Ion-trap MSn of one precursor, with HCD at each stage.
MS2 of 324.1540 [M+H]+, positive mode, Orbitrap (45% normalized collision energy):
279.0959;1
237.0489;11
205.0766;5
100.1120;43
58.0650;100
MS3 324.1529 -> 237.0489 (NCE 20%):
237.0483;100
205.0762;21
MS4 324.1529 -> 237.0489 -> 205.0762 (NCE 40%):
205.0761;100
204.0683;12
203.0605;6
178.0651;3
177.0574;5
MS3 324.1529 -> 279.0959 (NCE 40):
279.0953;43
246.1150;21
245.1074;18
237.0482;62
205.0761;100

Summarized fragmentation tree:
C19H22N3S+ -(C5H13N)-> C14H9N2S+ -(S)-> C14H9N2+
C19H22N3S+ -(C2H7N)-> C17H15N2S+
Question: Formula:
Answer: C19H21N3S
Question: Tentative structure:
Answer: c12ccc(C#N)cc1N(CC(C)CN(C)C)c1ccccc1S2
Question: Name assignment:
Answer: Cyamemazine
